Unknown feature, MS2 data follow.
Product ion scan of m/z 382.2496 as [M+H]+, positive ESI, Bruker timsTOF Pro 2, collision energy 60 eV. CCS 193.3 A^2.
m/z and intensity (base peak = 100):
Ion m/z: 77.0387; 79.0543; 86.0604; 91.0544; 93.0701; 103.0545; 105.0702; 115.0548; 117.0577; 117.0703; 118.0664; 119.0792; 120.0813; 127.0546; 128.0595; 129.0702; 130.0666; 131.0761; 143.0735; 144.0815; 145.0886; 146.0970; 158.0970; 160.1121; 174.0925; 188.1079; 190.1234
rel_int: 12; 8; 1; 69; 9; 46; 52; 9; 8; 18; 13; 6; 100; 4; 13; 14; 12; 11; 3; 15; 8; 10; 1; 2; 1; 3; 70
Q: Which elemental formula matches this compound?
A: C23H31N3O2
Q: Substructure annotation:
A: tertiary amine; urea; benzene ring; morpholine
Q: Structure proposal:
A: CC(CCc1ccccc1)NC(=O)NC(CN1CCOCC1)c1ccccc1
